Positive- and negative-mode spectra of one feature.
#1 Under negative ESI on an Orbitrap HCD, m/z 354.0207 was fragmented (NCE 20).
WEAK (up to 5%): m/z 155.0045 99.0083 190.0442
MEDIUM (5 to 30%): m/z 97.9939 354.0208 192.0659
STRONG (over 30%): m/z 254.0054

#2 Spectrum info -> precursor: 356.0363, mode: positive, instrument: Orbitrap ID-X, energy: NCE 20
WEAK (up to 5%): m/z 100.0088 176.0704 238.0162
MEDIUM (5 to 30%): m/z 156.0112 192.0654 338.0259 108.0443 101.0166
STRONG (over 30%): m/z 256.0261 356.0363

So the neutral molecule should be 355.0280 from 354.0207 as [M-H]-, 355.0290 from 356.0363 as [M+H]+.
Formula: C13H13N3O5S2
Fragments: from the [M+H]+ precursor, 338.0259 C13H12N3O4S2+; 256.0261 C10H10NO5S+; 192.0654 C10H10NO3+; 156.0112 C6H6NO2S+; 101.0166 C3H5N2S+
Class: Benzenoids > Benzene and substituted derivatives > Benzenesulfonamides
Smiles: O=C(O)CCC(=O)Nc1ccc(S(=O)(=O)Nc2nccs2)cc1
Name: succinylsulfathiazole
